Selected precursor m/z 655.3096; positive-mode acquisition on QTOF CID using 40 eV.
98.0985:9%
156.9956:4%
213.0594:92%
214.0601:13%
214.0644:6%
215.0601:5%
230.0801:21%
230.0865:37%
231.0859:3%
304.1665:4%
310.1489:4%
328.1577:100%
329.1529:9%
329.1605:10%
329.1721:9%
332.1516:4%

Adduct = [2M+H]+
Formula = C16H25NO4S
Fragments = 328.1577 C16H26NO4S+; 156.9956 C6H5O3S+
Smiles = CC(C)COc1ccc(S(=O)(=O)NC2CCC(CO)C2)cc1
